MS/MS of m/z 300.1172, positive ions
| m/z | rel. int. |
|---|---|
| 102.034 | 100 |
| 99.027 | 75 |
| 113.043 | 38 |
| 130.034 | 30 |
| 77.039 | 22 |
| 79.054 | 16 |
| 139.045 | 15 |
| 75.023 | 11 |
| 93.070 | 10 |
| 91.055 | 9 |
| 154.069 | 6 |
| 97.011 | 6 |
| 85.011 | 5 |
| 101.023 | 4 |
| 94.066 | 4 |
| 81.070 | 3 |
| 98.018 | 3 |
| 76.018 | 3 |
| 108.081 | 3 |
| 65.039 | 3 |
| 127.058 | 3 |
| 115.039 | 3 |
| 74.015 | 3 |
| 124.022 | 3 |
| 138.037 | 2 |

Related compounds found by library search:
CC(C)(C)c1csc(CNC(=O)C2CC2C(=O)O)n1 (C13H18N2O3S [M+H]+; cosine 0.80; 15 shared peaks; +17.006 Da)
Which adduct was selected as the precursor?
[M+H]+
Which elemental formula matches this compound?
C16H17N3OS
Formula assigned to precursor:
C16H18N3OS+
Note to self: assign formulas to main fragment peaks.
154.069 C8H12NS+, 139.045 C7H9NS+, 102.034 C7H4N+, 94.066 C6H8N+, 79.054 C6H7+, 77.039 C6H5+, 75.023 C6H3+
Which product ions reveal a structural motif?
77.039 = phenyl
functional_groups:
amide, nitrile, benzene ring, thiazole
Any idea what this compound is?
N-[(4-tert-butyl-1,3-thiazol-2-yl)methyl]-4-cyanobenzamide
Identify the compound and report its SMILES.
CC(C)(C)c1csc(CNC(=O)c2ccc(C#N)cc2)n1
Instrument:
Bruker timsTOF Pro 2
Which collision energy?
60 eV
Collision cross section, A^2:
176.7
